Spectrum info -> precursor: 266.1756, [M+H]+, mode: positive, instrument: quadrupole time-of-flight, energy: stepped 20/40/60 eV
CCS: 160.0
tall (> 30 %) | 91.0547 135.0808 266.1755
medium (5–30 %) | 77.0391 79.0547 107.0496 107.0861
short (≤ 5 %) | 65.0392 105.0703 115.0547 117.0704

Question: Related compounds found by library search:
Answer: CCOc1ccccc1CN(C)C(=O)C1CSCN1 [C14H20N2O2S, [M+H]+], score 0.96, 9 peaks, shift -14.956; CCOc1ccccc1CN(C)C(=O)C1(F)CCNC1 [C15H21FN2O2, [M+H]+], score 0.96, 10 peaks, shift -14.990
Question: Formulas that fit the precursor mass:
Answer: C15H23NO3 (+2.0 ppm), C12H24FNO4 (-2.3 ppm), C13H25F2NS (+2.8 ppm), C9H24N5O2P (+5.9 ppm), C8H20FN7O2 (+7.8 ppm); 8 CHNOPSFCl formulas within 10 ppm
Question: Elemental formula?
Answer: C15H23NO3
Question: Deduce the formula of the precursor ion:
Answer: C15H24NO3+
Question: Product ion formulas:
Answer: 135.0808 C9H11O+, 107.0861 C8H11+, 107.0496 C7H7O+, 91.0547 C7H7+, 77.0391 C6H5+
Question: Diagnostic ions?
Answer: 91.0547 = benzyl/tropylium, 77.0391 = phenyl
Question: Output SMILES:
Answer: CCOc1ccccc1CN1CCC(CO)(CO)C1
